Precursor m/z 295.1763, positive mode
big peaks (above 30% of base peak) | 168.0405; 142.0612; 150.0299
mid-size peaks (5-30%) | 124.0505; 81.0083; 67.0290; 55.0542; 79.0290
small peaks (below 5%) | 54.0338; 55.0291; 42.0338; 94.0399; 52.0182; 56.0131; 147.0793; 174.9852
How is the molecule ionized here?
[M+H]+
Formula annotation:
C14H22N4O3
Resolved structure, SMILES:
COC(=O)c1cc(NC(=O)NCC2(C(C)C)CC2)n(C)n1
MS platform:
Orbitrap ID-X
Which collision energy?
NCE 60
